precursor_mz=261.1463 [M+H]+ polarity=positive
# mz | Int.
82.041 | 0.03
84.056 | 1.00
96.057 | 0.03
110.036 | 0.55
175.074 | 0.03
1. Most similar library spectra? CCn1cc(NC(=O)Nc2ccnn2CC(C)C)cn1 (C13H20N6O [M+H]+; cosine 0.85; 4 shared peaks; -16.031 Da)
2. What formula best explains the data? C12H16N6O
3. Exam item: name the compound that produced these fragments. 3-[1-(1-cyclopropylethyl)-1H-pyrazol-5-yl]-1-(1H-pyrazol-3-yl)urea
4. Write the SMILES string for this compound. CC(C1CC1)n1nccc1NC(=O)Nc1cc[nH]n1
5. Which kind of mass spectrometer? Bruker timsTOF Pro 2
6. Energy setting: 40 eV
7. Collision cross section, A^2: 159.3
